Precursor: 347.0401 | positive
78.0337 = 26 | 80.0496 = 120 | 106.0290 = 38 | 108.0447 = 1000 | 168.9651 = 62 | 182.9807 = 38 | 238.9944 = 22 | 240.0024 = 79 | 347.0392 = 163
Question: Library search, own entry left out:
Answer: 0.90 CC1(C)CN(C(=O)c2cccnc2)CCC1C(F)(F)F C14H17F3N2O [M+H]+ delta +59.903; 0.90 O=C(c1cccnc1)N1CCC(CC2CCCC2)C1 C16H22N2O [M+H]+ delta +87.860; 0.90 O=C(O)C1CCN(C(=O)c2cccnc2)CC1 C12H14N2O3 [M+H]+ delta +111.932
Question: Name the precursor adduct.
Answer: [M+H]+
Question: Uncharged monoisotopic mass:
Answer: 346.0317
Question: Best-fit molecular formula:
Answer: C16H15BrN2O2
Question: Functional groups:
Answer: amide; benzene ring; pyridine; morpholine; aryl bromide
Question: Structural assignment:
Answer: O=C(c1cccnc1)N1CCOC(c2ccccc2Br)C1
Question: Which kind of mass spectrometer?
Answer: Bruker timsTOF Pro 2
Question: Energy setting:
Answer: 40 eV
Question: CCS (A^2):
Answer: 173.0
